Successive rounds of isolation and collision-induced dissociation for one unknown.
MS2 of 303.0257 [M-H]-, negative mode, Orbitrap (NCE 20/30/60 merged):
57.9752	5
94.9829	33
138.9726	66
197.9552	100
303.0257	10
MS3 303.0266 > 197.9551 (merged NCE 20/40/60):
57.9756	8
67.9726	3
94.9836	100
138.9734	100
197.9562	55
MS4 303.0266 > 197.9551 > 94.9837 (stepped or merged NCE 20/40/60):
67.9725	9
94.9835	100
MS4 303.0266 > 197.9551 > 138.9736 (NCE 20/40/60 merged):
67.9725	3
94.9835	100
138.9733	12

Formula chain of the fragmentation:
C14H11N2O2S2- -(C8H9)-> C6H2N2O2S2- -(CHNS)-> C5HNO2S-
FORMULA: C14H12N2O2S2
SMILES: Cc1ccc(CSc2nc3[nH]c(O)cc(=O)c3s2)cc1
